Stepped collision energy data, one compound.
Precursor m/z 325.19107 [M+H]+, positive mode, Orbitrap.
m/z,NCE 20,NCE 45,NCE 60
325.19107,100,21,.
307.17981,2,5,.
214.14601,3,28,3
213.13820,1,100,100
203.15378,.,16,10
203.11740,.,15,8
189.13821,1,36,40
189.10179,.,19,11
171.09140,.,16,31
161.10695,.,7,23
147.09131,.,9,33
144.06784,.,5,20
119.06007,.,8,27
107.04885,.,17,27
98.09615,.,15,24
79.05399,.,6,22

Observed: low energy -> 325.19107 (C20H25N2O2+) base peak; high energy -> 213.13820 (C14H17N2+) base peak.
1. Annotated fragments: 214.14601 C14H18N2+, 213.13820 C14H17N2+, 203.15378 C13H19N2+, 203.11740 C12H15N2O+, 189.13821 C12H17N2+, 189.10179 C11H13N2O+, 171.09140 C11H11N2+, 161.10695 C10H13N2+
2. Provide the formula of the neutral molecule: C20H24N2O2
3. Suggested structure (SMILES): O=C(COc1ccccc1)Nc1ccccc1N1CCC(C)CC1
